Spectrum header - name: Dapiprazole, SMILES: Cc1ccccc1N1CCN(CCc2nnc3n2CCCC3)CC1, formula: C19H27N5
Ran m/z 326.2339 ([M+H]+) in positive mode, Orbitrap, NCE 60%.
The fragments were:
42.0338;7  70.0649;100  118.0650;13  130.0652;2  131.0729;8  146.0964;75  150.1026;3  174.1154;28  189.1389;29
